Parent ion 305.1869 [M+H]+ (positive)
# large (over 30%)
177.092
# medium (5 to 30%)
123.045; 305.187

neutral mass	304.1787
formula	C17H24N2O3
precursor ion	C17H25N2O3+
fragments	177.092 C11H13O2+; 123.045 C7H7O2+
smiles	CC(=O)NC1CCN(Cc2ccc3c(c2)OCCCCO3)C1
instrument	Bruker timsTOF Pro 2
collision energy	20 eV
ccs	176.2
